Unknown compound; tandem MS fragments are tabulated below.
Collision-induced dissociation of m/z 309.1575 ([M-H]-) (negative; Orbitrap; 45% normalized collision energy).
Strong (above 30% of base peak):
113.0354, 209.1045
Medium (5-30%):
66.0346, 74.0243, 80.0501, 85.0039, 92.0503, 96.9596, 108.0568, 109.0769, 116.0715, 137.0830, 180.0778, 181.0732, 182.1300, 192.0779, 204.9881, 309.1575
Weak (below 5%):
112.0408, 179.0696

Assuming [M-H]-, what neutral mass results? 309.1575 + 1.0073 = 310.1648 Da.
A 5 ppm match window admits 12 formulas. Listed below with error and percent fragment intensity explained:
C11H23FN4O5 -1.5 ppm, 46%
C14H22N4O4 +2.2 ppm, 86%
C9H23ClN8O2 +4.9 ppm, 42%
The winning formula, C14H22N4O4, shows a +2.2 ppm deviation and RDBE 6.
Formulas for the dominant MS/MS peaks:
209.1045 C9H13N4O2-, loss of C5H8O2
192.0779 C9H10N3O2-, loss of C5H11NO2
181.0732 C7H9N4O2-, loss of C7H12O2
180.0778 C8H10N3O2-, loss of C6H11NO2
137.0830 C6H9N4-, loss of C8H12O4
116.0715 C5H10NO2-, loss of C9H11N3O2
92.0503 C6H6N-, loss of C8H15N3O4
80.0501 C5H6N-, loss of C9H15N3O4
74.0243 C2H4NO2-, loss of C12H17N3O2
Substructure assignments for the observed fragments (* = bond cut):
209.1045 *N1CCCC1c1n[nH]nc1C(=O)OCC
192.0779 *CCCC(*)c1n[nH]nc1C(=O)OCC
181.0732 *OC(=O)c1n[nH]nc1C1CCCN1*
180.0778 *CCC(*)c1n[nH]nc1C(=O)OCC
The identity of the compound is CCCOCC(=O)N1CCCC1c1n[nH]nc1C(=O)OCC, formula C14H22N4O4.
